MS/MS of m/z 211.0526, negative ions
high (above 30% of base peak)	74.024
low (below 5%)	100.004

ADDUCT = [M-H]-
CANDIDATE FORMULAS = C9H9FN2O3 (+0.7 ppm), C6H14Cl2N4 (+1.5 ppm), C10H13O3P (-1.7 ppm), C7H11F3N2S (+1.8 ppm); 6 CHNOPSFCl formulas within 5 ppm
FORMULA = C9H9FN2O3
FRAGMENTS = 100.004 C3H2NO3-; 74.024 C2H4NO2-
DIAGNOSTIC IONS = 74.024 = glycinate
GROUPS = carboxylic acid, urea, benzene ring, aryl fluoride
SMILES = C(NC(=O)Nc1ccccc1F)C(=O)O
INSTRUMENT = Orbitrap ID-X
COLLISION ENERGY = NCE 20%
